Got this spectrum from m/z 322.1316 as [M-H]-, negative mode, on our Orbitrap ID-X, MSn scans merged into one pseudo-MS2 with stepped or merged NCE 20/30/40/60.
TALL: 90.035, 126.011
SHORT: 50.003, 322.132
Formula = C16H22ClN3O2
Fragments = 126.011 C6H5ClN-; 90.035 C6H4N-
Smiles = O=C(NCC1(N2CCOCC2)CCC1)Nc1ccccc1Cl
